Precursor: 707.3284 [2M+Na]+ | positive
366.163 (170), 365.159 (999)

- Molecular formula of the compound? C18H22N4O3
- Which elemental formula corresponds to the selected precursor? C36H44N8NaO6+
- MS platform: Bruker timsTOF Pro 2
- Collision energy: 20 eV
- CCS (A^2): 262.3
